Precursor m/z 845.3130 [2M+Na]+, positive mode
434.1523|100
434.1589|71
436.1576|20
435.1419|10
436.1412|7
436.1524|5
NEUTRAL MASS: 411.1617
FORMULA: C22H25N3O3S
INSTRUMENT: Bruker timsTOF Pro 2
COLLISION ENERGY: 40 eV
CCS: 285.7
